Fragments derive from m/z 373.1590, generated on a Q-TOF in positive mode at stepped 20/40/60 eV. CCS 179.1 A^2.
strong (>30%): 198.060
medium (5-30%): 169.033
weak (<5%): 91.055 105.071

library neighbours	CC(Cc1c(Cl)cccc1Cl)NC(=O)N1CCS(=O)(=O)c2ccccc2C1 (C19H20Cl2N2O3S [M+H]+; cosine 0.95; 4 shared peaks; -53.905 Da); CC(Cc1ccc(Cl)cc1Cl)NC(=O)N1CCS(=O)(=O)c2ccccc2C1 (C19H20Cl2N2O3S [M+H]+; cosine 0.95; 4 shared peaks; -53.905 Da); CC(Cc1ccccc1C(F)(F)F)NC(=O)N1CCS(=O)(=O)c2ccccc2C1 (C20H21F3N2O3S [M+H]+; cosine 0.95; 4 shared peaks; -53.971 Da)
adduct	[M+H]+
candidate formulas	C20H24N2O3S (+2.6 ppm), C14H25N6O2PS (+5.4 ppm), C15H22F2N6OS (-7.2 ppm), C15H28ClF2N2O2P (-7.5 ppm); 93 CHNOPSFCl formulas within 10 ppm
formula	C20H24N2O3S
fragments	198.060 C9H12NO2S+; 169.033 C8H9O2S+; 105.071 C8H9+; 91.055 C7H7+
diagnostic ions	91.055 = benzyl/tropylium
smiles	Cc1ccccc1CC(C)NC(=O)N1CCS(=O)(=O)c2ccccc2C1
